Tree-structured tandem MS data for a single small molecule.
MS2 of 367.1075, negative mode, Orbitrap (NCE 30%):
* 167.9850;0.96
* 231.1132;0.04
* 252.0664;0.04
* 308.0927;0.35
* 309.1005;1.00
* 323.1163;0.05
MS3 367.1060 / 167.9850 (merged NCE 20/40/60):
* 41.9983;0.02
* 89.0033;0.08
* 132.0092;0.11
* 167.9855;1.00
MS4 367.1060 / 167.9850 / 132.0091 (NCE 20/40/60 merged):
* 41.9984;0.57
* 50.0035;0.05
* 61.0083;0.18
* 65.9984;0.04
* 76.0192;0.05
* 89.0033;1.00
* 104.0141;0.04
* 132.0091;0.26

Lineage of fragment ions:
C17H20ClN2O5-, minus C10H17NO3 gives C7H3ClNO2-, minus ClH gives C7H2NO2-
{"adduct": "[M-H]-", "formula": "C17H21ClN2O5", "smiles": "CCC(=O)N1CCCCC1C(=O)Nc1ccc(OCC(=O)O)c(Cl)c1", "name": "2-[2-chloro-4-(1-propanoylpiperidine-2-amido)phenoxy]acetic acid"}
